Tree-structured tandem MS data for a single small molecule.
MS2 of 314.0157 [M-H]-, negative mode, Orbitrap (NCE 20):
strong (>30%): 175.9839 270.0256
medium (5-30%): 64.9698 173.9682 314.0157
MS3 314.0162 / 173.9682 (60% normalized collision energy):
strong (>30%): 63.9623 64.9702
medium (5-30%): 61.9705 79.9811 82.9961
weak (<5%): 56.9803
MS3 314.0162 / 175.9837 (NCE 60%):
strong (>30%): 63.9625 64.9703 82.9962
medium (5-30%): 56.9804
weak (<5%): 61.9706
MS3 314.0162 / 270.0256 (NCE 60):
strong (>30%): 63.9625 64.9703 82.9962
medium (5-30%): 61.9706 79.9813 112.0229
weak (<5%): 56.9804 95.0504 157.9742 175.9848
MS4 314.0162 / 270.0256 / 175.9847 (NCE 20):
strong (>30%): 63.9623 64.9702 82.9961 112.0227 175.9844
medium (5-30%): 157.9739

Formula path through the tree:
C12H12NO5S2-, minus C7H8O3 gives C5H4NO2S2-
C12H12NO5S2-, minus C7H6O3 gives C5H6NO2S2-
C12H12NO5S2-, minus CO2 gives C11H12NO3S2-, minus C6H6O gives C5H6NO2S2-
formula	C12H13NO5S2
smiles	Cc1oc(C)c(S(=O)(=O)NCc2ccsc2)c1C(=O)O
